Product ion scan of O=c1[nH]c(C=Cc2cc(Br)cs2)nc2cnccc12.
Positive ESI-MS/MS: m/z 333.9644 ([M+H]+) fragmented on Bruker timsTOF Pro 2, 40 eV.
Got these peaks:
Major, above 30% of base peak: 78.0338; 121.0397; 222.0663; 254.0381 [C13H8N3OS+]; 333.9653 [C13H9BrN3OS+]. Moderate, 5-30%: 146.0350 [C7H4N3O+]; 198.0669; 211.0742.
